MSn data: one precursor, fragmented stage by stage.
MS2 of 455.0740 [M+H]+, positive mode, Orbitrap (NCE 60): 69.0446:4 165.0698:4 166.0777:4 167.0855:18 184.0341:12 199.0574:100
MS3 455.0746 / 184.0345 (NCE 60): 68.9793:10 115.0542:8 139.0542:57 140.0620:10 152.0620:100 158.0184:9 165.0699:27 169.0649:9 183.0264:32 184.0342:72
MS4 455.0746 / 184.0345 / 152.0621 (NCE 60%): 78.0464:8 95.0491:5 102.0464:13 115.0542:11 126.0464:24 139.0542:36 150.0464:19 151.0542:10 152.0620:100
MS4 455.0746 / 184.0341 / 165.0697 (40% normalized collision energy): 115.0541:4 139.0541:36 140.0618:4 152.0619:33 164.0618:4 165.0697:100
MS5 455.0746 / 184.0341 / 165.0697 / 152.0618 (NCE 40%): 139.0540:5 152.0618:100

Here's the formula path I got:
C24H21Cl2N2OS+, minus C12H13Cl2N2O gives C12H8S+, minus S gives C12H8+
Formula: C24H20Cl2N2OS
Smiles: Clc1ccc(C(Cn2ccnc2)OCc2ccc(Sc3ccccc3)cc2)c(Cl)c1
Name: Fenticonazole
